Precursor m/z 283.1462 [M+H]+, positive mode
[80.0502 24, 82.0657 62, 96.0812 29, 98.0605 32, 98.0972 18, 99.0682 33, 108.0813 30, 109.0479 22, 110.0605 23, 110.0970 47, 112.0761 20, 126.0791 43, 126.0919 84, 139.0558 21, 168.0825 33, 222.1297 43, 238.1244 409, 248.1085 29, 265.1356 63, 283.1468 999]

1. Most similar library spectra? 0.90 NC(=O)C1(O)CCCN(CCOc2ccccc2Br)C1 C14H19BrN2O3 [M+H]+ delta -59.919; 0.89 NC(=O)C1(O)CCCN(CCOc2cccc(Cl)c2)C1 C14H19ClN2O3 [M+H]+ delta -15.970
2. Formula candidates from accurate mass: C14H19FN2O3 (+3.4 ppm), C7H16F2N8O2 (+8.8 ppm), C14H22ClF3 (+9.6 ppm); 24 CHNOPSFCl formulas within 10 ppm
3. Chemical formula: C14H19FN2O3
4. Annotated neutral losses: H2O (water) to 265.1356; CH3NO (formamide (or NH3 + CO)) to 238.1244
5. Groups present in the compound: amide; alcohol; tertiary amine; benzene ring; piperidine; aryl fluoride
6. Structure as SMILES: NC(=O)C1(O)CCCN(CCOc2ccccc2F)C1
7. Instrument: Bruker timsTOF Pro 2
8. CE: 20/40/60 eV combined
9. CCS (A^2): 161.6
